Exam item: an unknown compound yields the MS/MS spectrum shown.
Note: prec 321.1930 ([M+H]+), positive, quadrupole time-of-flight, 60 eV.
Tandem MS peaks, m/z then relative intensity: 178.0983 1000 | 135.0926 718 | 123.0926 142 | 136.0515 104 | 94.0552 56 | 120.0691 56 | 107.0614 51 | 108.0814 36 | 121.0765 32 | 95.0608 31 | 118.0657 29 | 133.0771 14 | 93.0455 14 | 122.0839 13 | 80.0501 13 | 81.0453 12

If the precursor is [M+H]+, then M = 321.1930 - 1.0073 = 320.1857 Da.
Even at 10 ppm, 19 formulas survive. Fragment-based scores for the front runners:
C16H24N4O3 +2.8 ppm, 97%
C14H21FN8 -5.0 ppm, 93%
C16H24F4N2 -5.7 ppm, 91%
In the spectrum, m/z 136.0515 is attributed to C6H6N3O+ from C16H24N4O3, which C14H21FN8 cannot reproduce.
Formula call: C16H24N4O3 | +2.8 ppm | RDBE 7
Assigned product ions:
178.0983 C9H12N3O+, loss of C7H13NO2
136.0515 C6H6N3O+, loss of C10H19NO2
135.0926 C8H11N2+, loss of C8H14N2O3
123.0926 C7H11N2+, loss of C9H14N2O3
121.0765 C7H9N2+, loss of C9H16N2O3
120.0691 C7H8N2+, loss of C9H17N2O3
108.0814 C7H10N+, loss of C9H15N3O3
107.0614 C6H7N2+, loss of C10H18N2O3
95.0608 C5H7N2+, loss of C11H18N2O3
Fragments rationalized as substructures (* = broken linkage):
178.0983 *C(=O)NCc1cnc2n1CCCC2
135.0926 *Cc1cnc2n1CCCC2
123.0926 *c1cnc2n1CCCC2
121.0765 *c1cnc2n1CCCC2
Result: N-({5H,6H,7H,8H-imidazo[1,2-a]pyridin-3-yl}methyl)-2,6-dioxa-9-azaspiro[4.5]decane-9-carboxamide | C16H24N4O3 | O=C(NCc1cnc2n1CCCC2)N1CCOC2(CCOC2)C1
